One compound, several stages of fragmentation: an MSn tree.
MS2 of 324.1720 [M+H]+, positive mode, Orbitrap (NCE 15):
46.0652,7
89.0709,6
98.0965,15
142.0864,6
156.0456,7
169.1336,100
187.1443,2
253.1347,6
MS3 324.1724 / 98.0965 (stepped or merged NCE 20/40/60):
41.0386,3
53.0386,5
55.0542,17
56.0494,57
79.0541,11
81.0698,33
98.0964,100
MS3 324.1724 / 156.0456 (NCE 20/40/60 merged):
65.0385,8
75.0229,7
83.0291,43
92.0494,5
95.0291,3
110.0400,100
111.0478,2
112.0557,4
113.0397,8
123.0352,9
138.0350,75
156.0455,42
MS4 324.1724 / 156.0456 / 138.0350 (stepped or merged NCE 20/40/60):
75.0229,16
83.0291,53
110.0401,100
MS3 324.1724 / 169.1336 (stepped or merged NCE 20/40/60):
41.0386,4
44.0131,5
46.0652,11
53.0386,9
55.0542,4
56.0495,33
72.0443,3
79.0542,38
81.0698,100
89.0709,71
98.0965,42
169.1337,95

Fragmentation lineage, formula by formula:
C16H23FN3O3+, minus C10H11FN2O3 gives C6H12N+
C16H23FN3O3+, minus C9H16N2O gives C7H7FNO2+, minus H2O gives C7H5FNO+
C16H23FN3O3+, minus C7H6FNO2 gives C9H17N2O+
1. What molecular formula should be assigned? C16H22FN3O3
2. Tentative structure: CCNC(=O)NC1CCCC(OC(=O)Nc2ccc(F)cc2)C1
